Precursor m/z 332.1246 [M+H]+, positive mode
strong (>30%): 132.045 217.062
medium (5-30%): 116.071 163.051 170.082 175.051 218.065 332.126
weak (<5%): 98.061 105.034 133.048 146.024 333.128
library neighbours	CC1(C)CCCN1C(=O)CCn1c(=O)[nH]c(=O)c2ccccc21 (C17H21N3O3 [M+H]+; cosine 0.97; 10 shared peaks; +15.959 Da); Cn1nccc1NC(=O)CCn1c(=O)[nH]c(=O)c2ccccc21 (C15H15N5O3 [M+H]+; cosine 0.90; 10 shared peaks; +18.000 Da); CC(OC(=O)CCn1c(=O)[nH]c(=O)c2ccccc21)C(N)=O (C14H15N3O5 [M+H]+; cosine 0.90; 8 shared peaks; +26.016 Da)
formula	C16H17N3O5
fragments	217.062 C11H9N2O3+, 175.051 C9H7N2O2+, 132.045 C8H6NO+
groups	carboxylic acid; amide; benzene ring; pyrrolidine; pyrimidine
smiles	C1CC(C(=O)O)CN1C(=O)CCn1c(=O)[nH]c(=O)c2ccccc21
instrument	Bruker timsTOF Pro 2
collision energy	stepped 20/40/60 eV
ccs	175.7
